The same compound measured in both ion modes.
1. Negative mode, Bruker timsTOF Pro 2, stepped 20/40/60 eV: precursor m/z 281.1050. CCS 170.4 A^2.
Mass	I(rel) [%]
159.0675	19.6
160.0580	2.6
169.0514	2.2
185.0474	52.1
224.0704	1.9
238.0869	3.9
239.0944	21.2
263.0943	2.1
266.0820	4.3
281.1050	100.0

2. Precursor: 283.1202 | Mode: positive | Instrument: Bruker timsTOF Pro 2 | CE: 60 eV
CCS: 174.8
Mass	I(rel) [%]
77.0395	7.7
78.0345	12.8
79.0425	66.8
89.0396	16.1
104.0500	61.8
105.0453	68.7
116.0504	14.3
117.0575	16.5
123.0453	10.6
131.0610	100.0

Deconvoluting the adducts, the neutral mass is 282.1123 from 281.1050 as [M-H]-, 282.1129 from 283.1202 as [M+H]+.
formula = C15H14N4O2
fragments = from the [M-H]- precursor, 266.0820 C14H10N4O2-, 239.0944 C13H11N4O-, 185.0474 C9H5N4O-, 159.0675 C8H7N4-
smiles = Cc1cc(C(=O)Nc2cc(-c3cccnc3)n[nH]2)c(C)o1
